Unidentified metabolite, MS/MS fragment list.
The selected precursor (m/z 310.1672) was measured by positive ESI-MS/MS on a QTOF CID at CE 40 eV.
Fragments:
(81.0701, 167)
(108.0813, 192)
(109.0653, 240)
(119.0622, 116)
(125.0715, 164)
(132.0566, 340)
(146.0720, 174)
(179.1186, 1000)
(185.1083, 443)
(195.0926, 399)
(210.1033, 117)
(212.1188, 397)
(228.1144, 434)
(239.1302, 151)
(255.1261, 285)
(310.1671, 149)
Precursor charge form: [M+H]+
Can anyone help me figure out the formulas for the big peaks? 255.1261 C14H15N4O+, 212.1188 C13H14N3+, 195.0926 C13H11N2+, 185.1083 C12H13N2+, 179.1186 C10H15N2O+, 146.0720 C8H8N3+, 132.0566 C7H6N3+, 108.0813 C7H10N+
Annotation, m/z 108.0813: C7H10N+
Which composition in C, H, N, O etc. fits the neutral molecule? C17H19N5O
Proposed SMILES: CCc1nnc(C23CCCC2CN(c2cnccc2C#N)C3)o1
